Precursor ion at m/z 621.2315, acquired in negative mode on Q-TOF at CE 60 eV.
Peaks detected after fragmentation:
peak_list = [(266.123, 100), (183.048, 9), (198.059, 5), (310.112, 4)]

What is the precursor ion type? [2M-H]-. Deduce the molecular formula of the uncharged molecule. C15H21NO4S. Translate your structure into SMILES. CC(C)c1ccc(S(=O)(=O)N2CCCC(C(=O)O)C2)cc1.
